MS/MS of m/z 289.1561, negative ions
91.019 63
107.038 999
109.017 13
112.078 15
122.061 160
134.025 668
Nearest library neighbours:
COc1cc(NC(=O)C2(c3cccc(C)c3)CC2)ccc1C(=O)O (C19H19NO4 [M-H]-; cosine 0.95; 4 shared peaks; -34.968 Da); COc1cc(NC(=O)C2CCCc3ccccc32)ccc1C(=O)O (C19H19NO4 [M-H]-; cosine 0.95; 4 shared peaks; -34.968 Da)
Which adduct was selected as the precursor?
[M-H]-
So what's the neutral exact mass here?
290.1630
Formulas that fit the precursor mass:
C16H22N2O3 (+1.2 ppm), C14H27O4P (-4.5 ppm), C11H22F4N2O2 (+5.6 ppm); 14 CHNOPSFCl formulas within 10 ppm
Give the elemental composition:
C16H22N2O3
Unsaturation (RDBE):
7
Detected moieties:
amide, methoxy, benzene ring
Structure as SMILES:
CCN(CC(=O)Nc1cccc(OC)c1)C(=O)C1CCC1
Instrument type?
Bruker timsTOF Pro 2
Which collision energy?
60 eV
CCS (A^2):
175.4
